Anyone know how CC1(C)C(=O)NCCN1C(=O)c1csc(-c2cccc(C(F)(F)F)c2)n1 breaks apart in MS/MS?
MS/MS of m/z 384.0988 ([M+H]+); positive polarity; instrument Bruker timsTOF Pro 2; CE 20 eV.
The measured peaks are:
| m/z | rel. int. |
|---|---|
| 112.077 | 9 |
| 298.063 | 84 |
| 299.049 | 69 |
| 356.105 | 100 |
| 366.089 | 9 |
| 384.100 | 40 |
CCS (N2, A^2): 190.2
